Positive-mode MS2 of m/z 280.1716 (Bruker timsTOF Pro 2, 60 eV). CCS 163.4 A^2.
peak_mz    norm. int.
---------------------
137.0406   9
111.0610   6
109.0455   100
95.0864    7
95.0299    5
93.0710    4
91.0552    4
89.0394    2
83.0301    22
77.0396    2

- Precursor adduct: [M+H]+
- What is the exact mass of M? 279.1635
- Peak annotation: 137.0406 C8H6FO+, 111.0610 C7H8F+, 109.0455 C7H6F+, 95.0864 C7H11+, 95.0299 C6H4F+
- What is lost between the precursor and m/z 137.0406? C8H17NO
- What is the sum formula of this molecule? C16H22FNO2
- Note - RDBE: 6
- Key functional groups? amide; methoxy; benzene ring; aryl fluoride
- Annotated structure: Cc1ccc(F)cc1C(=O)NC1CCC(COC)CC1
